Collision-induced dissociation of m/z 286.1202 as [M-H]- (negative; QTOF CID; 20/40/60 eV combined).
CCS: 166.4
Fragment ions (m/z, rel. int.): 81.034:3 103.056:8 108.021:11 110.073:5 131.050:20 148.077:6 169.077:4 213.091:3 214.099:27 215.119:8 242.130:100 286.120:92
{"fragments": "242.130 C14H16N3O-; 214.099 C12H12N3O-; 131.050 C9H7O-", "formula": "C15H17N3O3", "rdbe": "9", "smiles": "CCn1cc(NC(=O)CCc2ccc(C(=O)O)cc2)cn1"}
